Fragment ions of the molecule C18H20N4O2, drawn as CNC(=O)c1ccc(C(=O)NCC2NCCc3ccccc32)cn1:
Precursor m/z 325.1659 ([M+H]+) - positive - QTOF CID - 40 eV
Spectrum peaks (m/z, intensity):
106.0295 12
117.0705 22
129.0706 61
131.0736 14
132.0815 30
135.0561 16
146.0972 100
163.0510 71
Ion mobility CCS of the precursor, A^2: 184.7
